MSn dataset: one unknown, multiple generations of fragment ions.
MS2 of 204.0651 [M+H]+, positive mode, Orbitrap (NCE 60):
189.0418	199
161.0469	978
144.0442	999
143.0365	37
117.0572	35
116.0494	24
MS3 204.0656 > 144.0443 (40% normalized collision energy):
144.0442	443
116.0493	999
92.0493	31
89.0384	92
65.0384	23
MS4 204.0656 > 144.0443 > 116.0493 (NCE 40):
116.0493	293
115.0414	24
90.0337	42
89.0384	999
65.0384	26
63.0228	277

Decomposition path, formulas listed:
C11H10NO3+ -(C2H4O2)-> C9H6NO+ -(CO)-> C8H6N+
{"formula": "C11H9NO3", "smiles": "COc1ccc(C(=O)O)c2cnccc12"}
